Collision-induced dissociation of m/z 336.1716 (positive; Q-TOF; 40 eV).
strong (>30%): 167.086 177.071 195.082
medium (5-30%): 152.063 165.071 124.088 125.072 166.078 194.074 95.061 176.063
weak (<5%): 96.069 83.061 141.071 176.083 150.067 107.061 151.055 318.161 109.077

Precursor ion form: [M+H]+. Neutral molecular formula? C20H21N3O2. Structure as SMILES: Cn1nccc1C(CO)NC(=O)C1CC1c1ccc2ccccc2c1.
